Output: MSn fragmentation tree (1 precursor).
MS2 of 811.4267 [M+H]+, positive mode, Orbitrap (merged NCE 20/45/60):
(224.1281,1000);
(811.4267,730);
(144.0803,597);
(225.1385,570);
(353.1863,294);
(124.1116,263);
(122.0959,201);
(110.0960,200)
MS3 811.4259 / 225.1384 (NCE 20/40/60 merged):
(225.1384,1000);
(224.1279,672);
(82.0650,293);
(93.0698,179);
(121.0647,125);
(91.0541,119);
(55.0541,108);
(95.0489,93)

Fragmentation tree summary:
C46H59N4O9+, minus C31H42N2O9 gives C15H17N2+
Question: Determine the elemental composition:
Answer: C46H58N4O9
Question: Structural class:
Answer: Alkaloids and derivatives / Vinca alkaloids
Question: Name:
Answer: vinblastine
Question: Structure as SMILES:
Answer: C1=CCN2CCC34c5cc(C6(C(=O)OC)CC7CN(CCc8c6[nH]c6ccccc86)CC(O)(CC)C7)c(OC)cc5N(C)C3C(O)(C(=O)OC)C(OC(C)=O)C1(CC)C24
Question: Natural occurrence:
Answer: Catharanthus roseus, Catharanthus trichophyllus, Catharanthus ovalis
